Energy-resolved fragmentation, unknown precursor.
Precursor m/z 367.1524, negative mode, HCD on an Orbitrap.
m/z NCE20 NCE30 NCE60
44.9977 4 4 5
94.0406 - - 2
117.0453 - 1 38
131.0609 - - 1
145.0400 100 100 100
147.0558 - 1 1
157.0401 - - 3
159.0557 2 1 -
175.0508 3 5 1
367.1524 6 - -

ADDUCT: [M-H]-
FRAGMENTS: 145.0400 C8H5N2O-; 117.0453 C7H5N2-
FORMULA: C18H20N6O3
SMILES: O=C(C(O)C(O)c1nc2ccccc2[nH]1)N1CCN(c2ncccn2)CC1
